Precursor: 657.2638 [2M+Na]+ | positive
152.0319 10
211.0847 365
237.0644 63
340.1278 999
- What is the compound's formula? C16H19N3O4
- What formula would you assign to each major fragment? 340.1278 C16H19N3NaO4+; 237.0644 C12H10N2NaO2+; 211.0847 C11H12N2NaO+
- Name: 4-({[(1-methyl-2-oxo-1,2-dihydroquinolin-3-yl)methyl]carbamoyl}amino)butanoic acid
- In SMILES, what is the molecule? Cn1c(=O)c(CNC(=O)NCCCC(=O)O)cc2ccccc21
- Instrument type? Bruker timsTOF Pro 2
- Which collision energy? stepped 20/40/60 eV
- CCS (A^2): 249.3
